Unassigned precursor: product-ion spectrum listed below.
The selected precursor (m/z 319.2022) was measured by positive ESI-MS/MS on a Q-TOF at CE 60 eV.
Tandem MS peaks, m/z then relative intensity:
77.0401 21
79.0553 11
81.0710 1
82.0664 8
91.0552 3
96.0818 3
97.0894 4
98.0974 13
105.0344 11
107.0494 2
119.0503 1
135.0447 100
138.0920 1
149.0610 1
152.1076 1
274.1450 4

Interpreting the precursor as [M+H]+ gives M = 319.2022 - 1.0073, i.e. 318.1949 Da.
17 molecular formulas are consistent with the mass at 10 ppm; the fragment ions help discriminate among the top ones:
C11H26N8OS -0.3 ppm, 94%
C18H26N2O3 +1.8 ppm, 100%
C13H24F2N6O -9.6 ppm, 91%
With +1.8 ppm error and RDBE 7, C18H26N2O3 fits the fragments better than the alternatives.
Interpretation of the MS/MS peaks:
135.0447 C8H7O2+, loss of C10H20N2O
105.0344 C7H5O+, loss of C11H22N2O2
98.0974 C6H12N+, loss of C12H15NO3
79.0553 C6H7+, loss of C12H20N2O3
77.0401 C6H5+, loss of C12H22N2O3; phenyl
Structural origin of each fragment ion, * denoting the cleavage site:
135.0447 *Cc1cccc2c1OCO2
These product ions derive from CN(C)CC1CCCCN1C(=O)CCc1cccc2c1OCO2, molecular formula C18H26N2O3.
